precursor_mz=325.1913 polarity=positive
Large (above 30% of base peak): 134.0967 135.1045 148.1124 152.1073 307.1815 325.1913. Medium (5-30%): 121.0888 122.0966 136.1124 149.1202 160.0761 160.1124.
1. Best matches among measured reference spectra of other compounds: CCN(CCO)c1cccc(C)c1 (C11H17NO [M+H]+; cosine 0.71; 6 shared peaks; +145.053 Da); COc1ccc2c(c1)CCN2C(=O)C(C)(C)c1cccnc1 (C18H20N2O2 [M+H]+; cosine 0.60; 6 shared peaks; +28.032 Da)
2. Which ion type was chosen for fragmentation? [M]+
3. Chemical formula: C20H25N2O2+
4. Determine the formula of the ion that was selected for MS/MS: C20H25N2O2+
5. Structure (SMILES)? CC=C1C[N+]2(C)C3CC1C(CO)C2Cc1c3[nH]c2ccc(O)cc12
6. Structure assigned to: Spegatrine
7. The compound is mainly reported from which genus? Rauvolfia
8. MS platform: Orbitrap ID-X
9. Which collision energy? merged NCE 20/45/60
